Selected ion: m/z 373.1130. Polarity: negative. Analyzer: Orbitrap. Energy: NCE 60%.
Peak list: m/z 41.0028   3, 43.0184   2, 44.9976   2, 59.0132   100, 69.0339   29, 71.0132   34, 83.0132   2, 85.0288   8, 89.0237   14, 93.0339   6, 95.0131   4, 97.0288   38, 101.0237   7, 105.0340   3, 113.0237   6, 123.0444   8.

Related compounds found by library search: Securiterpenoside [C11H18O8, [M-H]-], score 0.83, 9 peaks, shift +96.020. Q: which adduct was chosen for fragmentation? [M-H]-. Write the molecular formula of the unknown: C16H22O10. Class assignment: Organic oxygen compounds > Organooxygen compounds. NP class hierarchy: Terpenoids > Monoterpenoids > Secoiridoid monoterpenoids. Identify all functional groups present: lactone; alcohol; glycoside. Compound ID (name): Secologanic acid. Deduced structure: C1(O)C(CO)OC(OC2OC=C3C(=O)OC(O)CC3C2C=C)C(O)C1O.
